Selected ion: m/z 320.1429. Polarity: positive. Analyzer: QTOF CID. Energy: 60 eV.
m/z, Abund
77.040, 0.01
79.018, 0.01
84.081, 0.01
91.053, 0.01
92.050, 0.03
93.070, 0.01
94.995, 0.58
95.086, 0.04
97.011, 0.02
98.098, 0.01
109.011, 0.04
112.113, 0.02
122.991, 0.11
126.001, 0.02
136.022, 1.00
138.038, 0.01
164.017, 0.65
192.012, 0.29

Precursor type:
[M+H]+
Fragmentation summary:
192.012 C9H6NO2S+, 164.017 C8H6NOS+, 136.022 C7H6NS+, 95.086 C7H11+
What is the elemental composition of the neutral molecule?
C16H21N3O2S
Ring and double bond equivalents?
8
Q: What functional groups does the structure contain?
amide, primary amine, piperidine, furan, thiazole
Molecule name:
1-{3-methyl-1-[5-(2-methyl-1,3-thiazol-4-yl)furan-3-carbonyl]piperidin-2-yl}methanamine
Deduced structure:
Cc1nc(-c2cc(C(=O)N3CCCC(C)C3CN)co2)cs1
